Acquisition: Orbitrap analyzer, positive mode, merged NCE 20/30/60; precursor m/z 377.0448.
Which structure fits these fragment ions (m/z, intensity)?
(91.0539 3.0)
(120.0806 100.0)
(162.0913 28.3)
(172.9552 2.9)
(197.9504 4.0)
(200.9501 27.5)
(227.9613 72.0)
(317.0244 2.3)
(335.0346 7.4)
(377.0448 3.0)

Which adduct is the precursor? [M+H]+. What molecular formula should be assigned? C18H14Cl2N2O3. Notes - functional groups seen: amide; imide; benzene ring; aryl chloride. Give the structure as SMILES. CC(=O)N(CN1C(=O)c2cc(Cl)c(Cl)cc2C1=O)c1ccccc1C. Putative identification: N-[(5,6-dichloro-1,3-dioxo-1,3-dihydro-2H-isoindol-2-yl)methyl]-N-(2-methylphenyl)acetamide.
